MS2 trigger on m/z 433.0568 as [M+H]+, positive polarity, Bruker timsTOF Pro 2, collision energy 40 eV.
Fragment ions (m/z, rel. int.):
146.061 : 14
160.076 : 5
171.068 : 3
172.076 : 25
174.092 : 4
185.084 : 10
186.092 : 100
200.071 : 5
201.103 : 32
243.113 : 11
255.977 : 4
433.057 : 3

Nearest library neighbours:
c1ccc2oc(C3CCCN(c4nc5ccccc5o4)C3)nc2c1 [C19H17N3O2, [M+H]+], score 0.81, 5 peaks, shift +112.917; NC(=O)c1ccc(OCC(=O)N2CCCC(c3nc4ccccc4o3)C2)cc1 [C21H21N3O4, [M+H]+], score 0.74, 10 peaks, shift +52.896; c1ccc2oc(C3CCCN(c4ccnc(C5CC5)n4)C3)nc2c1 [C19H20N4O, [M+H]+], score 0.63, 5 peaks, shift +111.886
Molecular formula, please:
C20H18BrFN2O3
Best-matching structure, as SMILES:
O=C(COc1ccc(Br)cc1F)N1CCCC(c2nc3ccccc3o2)C1
